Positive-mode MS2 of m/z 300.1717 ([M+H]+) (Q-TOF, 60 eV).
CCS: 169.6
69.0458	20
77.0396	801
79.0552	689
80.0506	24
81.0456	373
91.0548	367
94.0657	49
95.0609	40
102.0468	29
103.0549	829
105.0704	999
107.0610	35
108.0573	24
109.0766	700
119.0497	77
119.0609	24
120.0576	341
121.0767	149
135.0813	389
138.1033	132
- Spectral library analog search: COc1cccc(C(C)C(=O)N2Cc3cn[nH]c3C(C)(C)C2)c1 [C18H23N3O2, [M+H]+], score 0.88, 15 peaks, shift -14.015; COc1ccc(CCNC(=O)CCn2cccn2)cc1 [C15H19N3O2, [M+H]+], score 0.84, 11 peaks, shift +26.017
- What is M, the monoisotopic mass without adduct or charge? 299.1634
- What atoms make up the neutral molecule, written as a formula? C17H21N3O2
- Proposed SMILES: COc1cccc(C(C)C(=O)N2CCC(c3ccn[nH]3)C2)c1
